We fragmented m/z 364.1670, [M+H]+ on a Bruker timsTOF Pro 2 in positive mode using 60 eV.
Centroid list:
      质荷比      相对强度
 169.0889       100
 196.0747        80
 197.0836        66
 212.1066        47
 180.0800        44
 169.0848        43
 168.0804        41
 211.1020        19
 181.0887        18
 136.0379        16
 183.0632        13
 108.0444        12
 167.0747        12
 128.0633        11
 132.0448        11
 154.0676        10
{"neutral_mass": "363.1583", "formula": "C21H21N3O3", "rdbe": "13", "groups": "amide, methoxy, benzene ring, pyridine, indole", "smiles": "COc1ccc2[nH]cc(C3=CCN(C(=O)c4ccc(C)[nH]c4=O)CC3)c2c1"}
